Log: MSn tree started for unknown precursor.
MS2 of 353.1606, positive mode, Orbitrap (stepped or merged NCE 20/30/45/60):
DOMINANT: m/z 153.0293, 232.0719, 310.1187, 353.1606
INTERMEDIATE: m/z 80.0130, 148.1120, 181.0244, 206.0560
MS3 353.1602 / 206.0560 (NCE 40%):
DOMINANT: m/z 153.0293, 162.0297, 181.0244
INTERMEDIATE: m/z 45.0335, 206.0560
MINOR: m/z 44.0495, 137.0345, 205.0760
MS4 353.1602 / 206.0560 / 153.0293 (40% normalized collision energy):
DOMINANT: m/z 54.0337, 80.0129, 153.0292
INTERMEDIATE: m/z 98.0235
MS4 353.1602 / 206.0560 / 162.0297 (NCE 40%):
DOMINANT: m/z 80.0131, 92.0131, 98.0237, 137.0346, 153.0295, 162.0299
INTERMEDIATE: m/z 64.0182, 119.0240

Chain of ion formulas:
C19H21N4O3+, minus C10H13N gives C9H8N3O3+, minus C3H3N gives C6H5N2O3+
C19H21N4O3+, minus C10H13N gives C9H8N3O3+, minus C2H4O gives C7H4N3O2+
{"adduct": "[M+H]+", "formula": "C19H20N4O3", "name": "5-[4-(2,3-dimethylphenyl)piperazine-1-carbonyl]-2H,3H-[1,3]oxazolo[4,5-b]pyridin-2-one", "smiles": "o1c(=O)[nH]c2nc(C(=O)N3CCN(c4cccc(C)c4C)CC3)ccc12"}
